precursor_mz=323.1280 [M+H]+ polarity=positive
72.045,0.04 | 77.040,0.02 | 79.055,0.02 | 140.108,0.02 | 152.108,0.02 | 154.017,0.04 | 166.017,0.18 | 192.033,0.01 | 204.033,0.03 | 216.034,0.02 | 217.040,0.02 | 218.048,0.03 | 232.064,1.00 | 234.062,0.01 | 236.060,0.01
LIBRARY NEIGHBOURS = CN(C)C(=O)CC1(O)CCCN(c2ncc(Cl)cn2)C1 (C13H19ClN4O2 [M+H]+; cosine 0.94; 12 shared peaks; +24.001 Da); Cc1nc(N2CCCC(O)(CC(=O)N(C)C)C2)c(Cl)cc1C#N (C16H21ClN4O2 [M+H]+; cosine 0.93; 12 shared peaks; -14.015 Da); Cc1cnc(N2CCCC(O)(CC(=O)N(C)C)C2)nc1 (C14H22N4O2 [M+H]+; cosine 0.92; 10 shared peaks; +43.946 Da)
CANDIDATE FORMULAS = C15H19ClN4O2 (+3.3 ppm), C14H20F2O6 (-6.4 ppm), C18H15FN4O (-7.0 ppm); 59 CHNOPSFCl formulas within 10 ppm
FORMULA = C15H19ClN4O2
FRAGMENTS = 232.064 C12H11ClN3+, 166.017 C7H5ClN3+, 154.017 C6H5ClN3+
SMILES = CN(C)C(=O)CC1(O)CCCN(c2ncc(C#N)cc2Cl)C1
INSTRUMENT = Bruker timsTOF Pro 2
COLLISION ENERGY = 40 eV
CCS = 172.6
